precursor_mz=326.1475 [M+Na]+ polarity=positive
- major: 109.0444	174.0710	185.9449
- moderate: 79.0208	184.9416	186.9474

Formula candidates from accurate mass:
C16H21N3O3 (0.0 ppm), C14H23F2N3S (+0.7 ppm), C9H21N9OS (-2.3 ppm), C12H25F3NO2P (+2.6 ppm), C11H24F3N3OS (-3.1 ppm); 11 CHNOPSFCl formulas within 5 ppm
Empirical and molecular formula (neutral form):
C16H21N3O3
MS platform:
Orbitrap ID-X
Energy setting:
60% (normalized)
